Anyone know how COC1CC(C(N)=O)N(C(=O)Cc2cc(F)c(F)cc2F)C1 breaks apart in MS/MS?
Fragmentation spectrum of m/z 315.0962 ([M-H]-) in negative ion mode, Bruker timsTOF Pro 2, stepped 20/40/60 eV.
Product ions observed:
295.092 64
237.037 9
237.032 16
220.029 10
193.017 23
171.007 100
145.030 14
121.029 11
Collision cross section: 179.3
